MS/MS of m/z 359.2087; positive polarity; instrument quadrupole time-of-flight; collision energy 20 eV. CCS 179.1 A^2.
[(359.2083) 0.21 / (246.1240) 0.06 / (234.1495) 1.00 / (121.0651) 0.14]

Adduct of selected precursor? [M+H]+
Formula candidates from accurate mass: C19H26N4O3 (+2.6 ppm), C15H31FO8 (+3.1 ppm), C17H28F2N4S (+3.2 ppm), C16H30N4O3S (-6.8 ppm); 43 CHNOPSFCl formulas within 10 ppm
Identify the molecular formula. C19H26N4O3
Resolved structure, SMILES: COc1ccccc1CN(Cc1nnc2n1CCOC2)CC1CCCO1
